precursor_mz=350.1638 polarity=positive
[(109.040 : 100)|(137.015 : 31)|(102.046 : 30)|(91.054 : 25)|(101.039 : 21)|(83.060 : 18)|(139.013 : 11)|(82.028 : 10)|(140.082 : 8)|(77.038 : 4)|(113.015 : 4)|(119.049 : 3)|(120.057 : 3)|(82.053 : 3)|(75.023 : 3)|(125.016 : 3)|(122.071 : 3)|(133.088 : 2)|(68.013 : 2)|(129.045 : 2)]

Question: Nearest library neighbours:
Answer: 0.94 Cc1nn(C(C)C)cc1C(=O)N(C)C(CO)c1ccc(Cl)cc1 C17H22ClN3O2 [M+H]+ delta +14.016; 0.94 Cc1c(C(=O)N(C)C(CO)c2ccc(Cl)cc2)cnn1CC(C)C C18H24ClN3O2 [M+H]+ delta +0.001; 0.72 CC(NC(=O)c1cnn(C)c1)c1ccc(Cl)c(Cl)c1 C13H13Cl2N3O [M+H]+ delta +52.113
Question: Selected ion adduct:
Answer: [M+H]+
Question: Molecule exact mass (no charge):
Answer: 349.1557
Question: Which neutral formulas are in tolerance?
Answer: C18H24ClN3O2 (+2.3 ppm), C16H20F5N3 (-3.5 ppm), C14H28N3O3PS (-6.8 ppm); 52 CHNOPSFCl formulas within 10 ppm
Question: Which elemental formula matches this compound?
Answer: C18H24ClN3O2
Question: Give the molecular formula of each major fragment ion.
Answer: 137.015 C8H6Cl+, 109.040 C5H5N2O+, 102.046 C8H6+, 101.039 C8H5+, 91.054 C7H7+
Question: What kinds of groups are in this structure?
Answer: amide, alcohol, benzene ring, pyrazole, aryl chloride
Question: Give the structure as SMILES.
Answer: Cc1nn(C(C)(C)C)cc1C(=O)N(C)C(CO)c1ccc(Cl)cc1
Question: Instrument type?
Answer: Bruker timsTOF Pro 2
Question: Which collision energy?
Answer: 60 eV
Question: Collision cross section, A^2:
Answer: 189.0
